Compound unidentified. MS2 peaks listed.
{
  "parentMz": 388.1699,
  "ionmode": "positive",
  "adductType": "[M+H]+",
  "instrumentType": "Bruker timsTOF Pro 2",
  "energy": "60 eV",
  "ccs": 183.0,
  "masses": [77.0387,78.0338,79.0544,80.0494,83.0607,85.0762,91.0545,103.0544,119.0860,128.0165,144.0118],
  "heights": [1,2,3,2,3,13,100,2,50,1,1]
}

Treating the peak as [M+H]+ leaves a neutral of 388.1699 - 1.0073 = 387.1626 Da.
95 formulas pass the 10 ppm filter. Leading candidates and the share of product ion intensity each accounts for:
C13H25N9OS2 +0.7 ppm, 100%
C15H20F3N7O2 -1.1 ppm, 100%
C18H19F2N7O +1.8 ppm, 100%
C20H25N3O3S +2.5 ppm, 100%
Fragments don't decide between C20H25N3O3S and C13H25N9OS2 here. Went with C20H25N3O3S (+2.5 ppm, RDBE 10).
My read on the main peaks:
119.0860 C9H11+, loss of C11H15N3O3S
85.0762 C4H9N2+, loss of C16H17NO3S
Annotated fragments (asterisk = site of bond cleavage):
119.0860 *C(C)(C)c1ccccc1
85.0762 *N1CCN(*)CC1
Annotation: C1CN(C(=O)CC(C)(C)c2ccccc2)CCN1S(=O)(=O)c1cccnc1, C20H25N3O3S
